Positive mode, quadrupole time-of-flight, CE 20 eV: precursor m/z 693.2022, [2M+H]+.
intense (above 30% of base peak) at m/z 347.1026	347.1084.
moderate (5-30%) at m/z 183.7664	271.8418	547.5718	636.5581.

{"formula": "C17H18N2O4S"}
